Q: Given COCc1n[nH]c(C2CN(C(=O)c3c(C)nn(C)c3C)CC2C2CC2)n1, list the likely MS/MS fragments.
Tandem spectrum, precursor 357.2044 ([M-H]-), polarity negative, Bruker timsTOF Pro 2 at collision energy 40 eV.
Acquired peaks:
strong (>30%): 221.1393 357.2029
medium (5-30%): 219.1150 325.1789
CCS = 202.3
